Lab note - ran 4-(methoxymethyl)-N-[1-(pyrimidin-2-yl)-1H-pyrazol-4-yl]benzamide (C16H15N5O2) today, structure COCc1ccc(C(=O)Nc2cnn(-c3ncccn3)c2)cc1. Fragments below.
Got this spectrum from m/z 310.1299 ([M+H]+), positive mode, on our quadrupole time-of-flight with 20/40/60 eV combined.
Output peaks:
Strong at m/z 89.039 / 149.060 / 278.104 / 310.130.
Medium at m/z 90.047 / 118.042 / 121.066 / 160.062 / 223.097 / 250.109.
Weak at m/z 79.029 / 91.055.
